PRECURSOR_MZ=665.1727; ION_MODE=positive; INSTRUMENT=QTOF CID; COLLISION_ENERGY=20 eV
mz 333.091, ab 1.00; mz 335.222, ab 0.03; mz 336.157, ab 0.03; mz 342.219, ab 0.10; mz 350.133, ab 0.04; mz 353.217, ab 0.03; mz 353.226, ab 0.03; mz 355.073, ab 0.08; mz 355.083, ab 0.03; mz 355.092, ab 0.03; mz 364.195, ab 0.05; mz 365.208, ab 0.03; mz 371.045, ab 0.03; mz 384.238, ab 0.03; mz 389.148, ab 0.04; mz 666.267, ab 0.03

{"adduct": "[2M+H]+", "formula": "C16H16N2O4S", "precursor_ion": "C32H33N4O8S2+", "fragments": "333.091 C16H17N2O4S+"}
